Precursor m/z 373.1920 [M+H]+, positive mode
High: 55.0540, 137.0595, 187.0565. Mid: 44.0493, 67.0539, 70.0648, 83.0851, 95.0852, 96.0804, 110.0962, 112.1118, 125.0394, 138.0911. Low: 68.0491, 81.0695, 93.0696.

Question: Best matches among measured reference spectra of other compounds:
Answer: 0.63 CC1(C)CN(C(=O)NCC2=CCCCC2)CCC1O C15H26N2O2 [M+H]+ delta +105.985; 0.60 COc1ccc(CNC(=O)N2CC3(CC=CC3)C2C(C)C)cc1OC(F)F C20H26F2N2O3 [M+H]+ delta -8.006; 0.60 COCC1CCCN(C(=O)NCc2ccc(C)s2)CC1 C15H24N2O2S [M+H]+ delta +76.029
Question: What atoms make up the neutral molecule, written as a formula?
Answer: C18H26F2N2O4
Question: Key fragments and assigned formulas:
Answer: 187.0565 C9H9F2O2+; 137.0595 C8H9O2+; 95.0852 C7H11+; 83.0851 C6H11+; 55.0540 C4H7+
Question: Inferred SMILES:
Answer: COc1ccc(CNC(=O)N2CCCC(C)(OC)CC2)cc1OC(F)F
Question: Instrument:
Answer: Orbitrap ID-X
Question: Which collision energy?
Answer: NCE 60
